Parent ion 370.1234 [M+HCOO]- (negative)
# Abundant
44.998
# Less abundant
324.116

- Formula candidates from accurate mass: C18H19N3OS (+1.0 ppm), C10H23N5O3S2 (+3.0 ppm), C15H17F2N3O3 (+4.3 ppm); 24 CHNOPSFCl formulas within 5 ppm
- Formula: C18H19N3OS
- Structure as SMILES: O=C(Cc1cccs1)NCCCn1ccnc1-c1ccccc1
- Which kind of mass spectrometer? Orbitrap ID-X
- CE: 15% (normalized)
